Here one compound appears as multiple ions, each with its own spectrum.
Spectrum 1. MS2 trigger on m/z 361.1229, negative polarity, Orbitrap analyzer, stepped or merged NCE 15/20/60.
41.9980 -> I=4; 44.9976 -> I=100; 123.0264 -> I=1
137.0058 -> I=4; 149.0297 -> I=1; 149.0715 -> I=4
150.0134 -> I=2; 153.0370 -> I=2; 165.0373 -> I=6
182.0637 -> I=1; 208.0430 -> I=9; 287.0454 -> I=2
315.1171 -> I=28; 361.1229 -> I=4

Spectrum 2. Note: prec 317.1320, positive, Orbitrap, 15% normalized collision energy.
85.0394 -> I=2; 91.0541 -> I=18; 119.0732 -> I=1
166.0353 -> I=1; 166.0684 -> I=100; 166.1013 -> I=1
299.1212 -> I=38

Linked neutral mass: 316.1247 from 361.1229 as [M+HCOO]-, 316.1247 from 317.1320 as [M+H]+
Q: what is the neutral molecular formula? C17H20N2O2S. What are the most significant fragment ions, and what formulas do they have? from the [M+HCOO]- precursor, 315.1171 C17H19N2O2S-, 208.0430 C10H10NO2S-, 165.0373 C9H9OS-, 149.0715 C8H9N2O-, 137.0058 C7H5OS-. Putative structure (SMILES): CSc1ccc(C(O)CNC(=O)NCc2ccccc2)cc1.
